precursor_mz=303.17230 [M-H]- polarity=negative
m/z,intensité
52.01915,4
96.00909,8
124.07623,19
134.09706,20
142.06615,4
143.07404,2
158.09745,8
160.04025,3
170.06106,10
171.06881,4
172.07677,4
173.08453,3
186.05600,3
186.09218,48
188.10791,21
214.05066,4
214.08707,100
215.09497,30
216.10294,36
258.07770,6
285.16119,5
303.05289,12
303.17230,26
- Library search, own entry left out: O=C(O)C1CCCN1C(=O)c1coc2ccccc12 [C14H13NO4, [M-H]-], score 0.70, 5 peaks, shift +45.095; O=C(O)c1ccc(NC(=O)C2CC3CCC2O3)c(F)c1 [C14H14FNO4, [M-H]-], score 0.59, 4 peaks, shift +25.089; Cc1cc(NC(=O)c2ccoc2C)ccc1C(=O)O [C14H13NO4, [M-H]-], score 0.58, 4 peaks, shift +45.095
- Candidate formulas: C10H24N8OS (+0.7 ppm), C14H25FN2O4 (-0.9 ppm), C17H24N2O3 (+2.9 ppm), C16H29ClO3 (-3.1 ppm); 6 CHNOPSFCl formulas within 5 ppm
- Give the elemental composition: C17H24N2O3
- Write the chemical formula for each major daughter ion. 216.10294 C13H14NO2-, 215.09497 C13H13NO2-, 214.08707 C13H12NO2-, 188.10791 C12H14NO-, 186.09218 C12H12NO-, 170.06106 C11H8NO-, 134.09706 C9H12N-, 124.07623 C7H10NO-
- Identify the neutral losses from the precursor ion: C4H9NO (morpholine) to 216.10294
- Proposed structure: c1cc(NC(=O)CC2OCCN(CC)C2=O)ccc1C(C)C
- Instrument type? Orbitrap ID-X, MSn scans merged into one pseudo-MS2
- Which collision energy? NCE 20/30/40/60 merged
